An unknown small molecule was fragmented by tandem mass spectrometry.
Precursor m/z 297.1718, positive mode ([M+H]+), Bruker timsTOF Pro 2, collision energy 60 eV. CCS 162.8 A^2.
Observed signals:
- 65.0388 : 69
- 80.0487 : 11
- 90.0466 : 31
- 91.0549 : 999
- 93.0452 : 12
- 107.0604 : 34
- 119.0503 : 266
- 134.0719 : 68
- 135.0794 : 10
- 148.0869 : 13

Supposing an [M+H]+ ion, M works out to 297.1718 - 1.0073 = 296.1645 Da.
Mass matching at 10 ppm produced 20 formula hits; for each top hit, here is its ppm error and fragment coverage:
C14H21FN4O2 -1.1 ppm, 100%
C17H20N4O +2.7 ppm, 100%
C15H25N2O2P -2.8 ppm, 100%
Parsimony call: C17H20N4O (+2.7 ppm, RDBE 10) beats C14H21FN4O2, which covers the fragments equally but needs more heteroatom kinds.
Peak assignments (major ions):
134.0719 C7H8N3+, loss of C10H13NO
119.0503 C8H7O+, loss of C9H14N4
107.0604 C6H7N2+, loss of C11H14N2O
91.0549 C7H7+, loss of C10H14N4O; benzyl/tropylium
90.0466 C7H6+, loss of C10H15N4O
Likely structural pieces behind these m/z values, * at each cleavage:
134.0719 *N1CCc2cncnc2C1
119.0503 *Cc1cccc(C(*)=O)c1
91.0549 *Cc1cccc(*)c1
90.0466 *Cc1cccc(*)c1
Spectrum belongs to N,N-dimethyl-3-({5H,6H,7H,8H-pyrido[3,4-d]pyrimidin-7-yl}methyl)benzamide (C17H20N4O); structure given as CN(C)C(=O)c1cccc(CN2CCc3cncnc3C2)c1.
